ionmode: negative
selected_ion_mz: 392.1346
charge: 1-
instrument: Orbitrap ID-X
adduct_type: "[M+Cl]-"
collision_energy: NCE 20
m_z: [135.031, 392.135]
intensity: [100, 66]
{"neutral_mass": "357.1664", "candidate_formulas": "C14H23N5O6 (+1.0 ppm), C23H20FN3 (+3.0 ppm), C17H22F3N3O2 (-3.4 ppm), C12H28N3O7P (-3.6 ppm); 28 CHNOPSFCl formulas within 5 ppm", "formula": "C17H22F3N3O2", "precursor_ion": "C17H22ClF3N3O2-", "smiles": "O=C(NCC1CCN(CC(F)(F)F)C1)NC1c2ccccc2CC1O"}
